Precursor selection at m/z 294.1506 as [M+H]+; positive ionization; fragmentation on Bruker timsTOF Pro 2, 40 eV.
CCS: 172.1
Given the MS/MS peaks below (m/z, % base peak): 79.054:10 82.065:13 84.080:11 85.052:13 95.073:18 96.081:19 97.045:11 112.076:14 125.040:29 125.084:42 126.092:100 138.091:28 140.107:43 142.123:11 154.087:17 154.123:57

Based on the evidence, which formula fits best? C16H20FNO3. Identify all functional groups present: amide; benzene ring; pyrrolidine; aryl fluoride. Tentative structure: O=C(COc1cccc(F)c1)N1CCC2(CCOCC2)C1. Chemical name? 2-(3-fluorophenoxy)-1-{8-oxa-2-azaspiro[4.5]decan-2-yl}ethan-1-one.
